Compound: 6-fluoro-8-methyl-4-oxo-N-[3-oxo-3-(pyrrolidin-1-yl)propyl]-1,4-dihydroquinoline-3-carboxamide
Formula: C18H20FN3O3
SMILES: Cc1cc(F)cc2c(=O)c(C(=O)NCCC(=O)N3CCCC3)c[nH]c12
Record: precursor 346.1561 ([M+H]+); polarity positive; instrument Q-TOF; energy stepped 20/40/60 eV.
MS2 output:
[72.081,2%]
[98.061,3%]
[101.039,2%]
[126.092,13%]
[143.119,8%]
[148.056,12%]
[160.056,4%]
[176.051,9%]
[203.062,3%]
[204.046,100%]
[221.072,5%]
[231.069,8%]
[233.072,15%]
[275.083,56%]
[346.156,19%]
CCS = 184.6
